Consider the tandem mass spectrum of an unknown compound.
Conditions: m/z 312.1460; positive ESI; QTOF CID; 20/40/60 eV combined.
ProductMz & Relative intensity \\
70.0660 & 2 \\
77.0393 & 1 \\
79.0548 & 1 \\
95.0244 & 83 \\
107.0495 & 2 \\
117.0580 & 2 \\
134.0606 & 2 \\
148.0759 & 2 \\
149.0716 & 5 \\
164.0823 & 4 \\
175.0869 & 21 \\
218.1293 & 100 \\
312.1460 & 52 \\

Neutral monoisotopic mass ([M+H]+): 312.1460 - 1.0073 = 311.1387 Da
27 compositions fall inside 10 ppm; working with C16H17N5O2 (+1.6 ppm; RDBE 11).
Explained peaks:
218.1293 C12H16N3O+, loss of C4H2N2O
175.0869 C10H11N2O+, loss of C6H7N3O
164.0823 C8H10N3O+, loss of C8H8N2O
149.0716 C8H9N2O+, loss of C8H9N3O
95.0244 C4H3N2O+, loss of C12H15N3O
The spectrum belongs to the C16H17N5O2 compound Cc1ccc2oc(N3CCN(C(=O)c4cn[nH]c4)CC3)nc2c1.
